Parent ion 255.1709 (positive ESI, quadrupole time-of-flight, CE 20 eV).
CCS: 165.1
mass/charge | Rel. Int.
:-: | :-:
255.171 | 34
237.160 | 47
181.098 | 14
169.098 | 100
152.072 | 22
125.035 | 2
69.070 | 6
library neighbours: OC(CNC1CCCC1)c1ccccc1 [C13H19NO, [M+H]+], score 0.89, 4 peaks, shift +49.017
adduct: [M+H]+
candidate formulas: C13H22N2O3 (+2.3 ppm), C7H23N6O2P (+6.3 ppm), C13H22F4 (-8.4 ppm); 8 CHNOPSFCl formulas within 10 ppm
formula: C13H22N2O3
fragments: 237.160 C13H21N2O2+, 181.098 C9H13N2O2+, 169.098 C8H13N2O2+, 152.072 C8H10NO2+, 69.070 C5H9+
neutral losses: H2O (water) to 237.160
rdbe: 4
name: 5-tert-butyl-N-(3-hydroxy-2,2-dimethylpropyl)-1,2-oxazole-3-carboxamide
smiles: CC(C)(CO)CNC(=O)c1cc(C(C)(C)C)on1
